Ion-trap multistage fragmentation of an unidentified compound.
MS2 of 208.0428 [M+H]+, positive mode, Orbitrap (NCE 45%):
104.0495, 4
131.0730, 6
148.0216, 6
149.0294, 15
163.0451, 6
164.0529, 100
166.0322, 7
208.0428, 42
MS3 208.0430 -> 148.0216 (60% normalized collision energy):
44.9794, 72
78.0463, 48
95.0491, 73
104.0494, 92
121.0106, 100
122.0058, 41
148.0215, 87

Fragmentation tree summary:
C10H10NO2S+ -(C2H4O2)-> C8H6NS+
FORMULA: C10H9NO2S
SMILES: n1c(C)cc(C)c2cc(C(=O)O)sc12
NAME: 4,6-dimethylthieno[2,3-b]pyridine-2-carboxylic acid
